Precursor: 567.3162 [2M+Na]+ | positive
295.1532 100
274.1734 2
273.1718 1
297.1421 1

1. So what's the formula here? C15H20N4O
2. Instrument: Bruker timsTOF Pro 2
3. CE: 20 eV
4. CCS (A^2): 226.2
